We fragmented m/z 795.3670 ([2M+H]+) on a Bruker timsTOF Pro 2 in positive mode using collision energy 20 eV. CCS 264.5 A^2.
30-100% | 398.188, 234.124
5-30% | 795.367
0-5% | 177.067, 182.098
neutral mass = 397.1802
formula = C22H24FN3O3
fragments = 398.188 C22H25FN3O3+
smiles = O=C(NC1CC1)c1cccc(CNC(=O)NC2CCCOc3c(F)cccc32)c1
